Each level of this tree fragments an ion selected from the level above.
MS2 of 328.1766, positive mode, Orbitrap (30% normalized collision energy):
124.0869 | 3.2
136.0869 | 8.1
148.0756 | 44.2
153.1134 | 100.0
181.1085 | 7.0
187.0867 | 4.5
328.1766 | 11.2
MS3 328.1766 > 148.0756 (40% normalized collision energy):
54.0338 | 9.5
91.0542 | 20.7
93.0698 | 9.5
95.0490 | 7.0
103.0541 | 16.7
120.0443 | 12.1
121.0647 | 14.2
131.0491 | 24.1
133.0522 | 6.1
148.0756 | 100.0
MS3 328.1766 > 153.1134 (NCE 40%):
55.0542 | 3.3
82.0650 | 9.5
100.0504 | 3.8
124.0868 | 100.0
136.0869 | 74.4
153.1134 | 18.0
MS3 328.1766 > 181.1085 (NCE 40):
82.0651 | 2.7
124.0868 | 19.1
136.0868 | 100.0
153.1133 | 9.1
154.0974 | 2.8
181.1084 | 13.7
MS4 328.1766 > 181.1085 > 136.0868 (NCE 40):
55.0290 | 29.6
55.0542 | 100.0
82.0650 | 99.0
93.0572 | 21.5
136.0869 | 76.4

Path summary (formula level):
C17H22N5O2+ -(C8H12N4O)-> C9H10NO+
C17H22N5O2+ -(C10H9NO2)-> C7H13N4+
C17H22N5O2+ -(C9H9NO)-> C8H13N4O+ -(CH3NO)-> C7H10N3+
adduct: [M+H]+
formula: C17H21N5O2
smiles: c1ccc2c(c1)C(C(=O)NCc1nnc3n1CCCC3)NCCO2
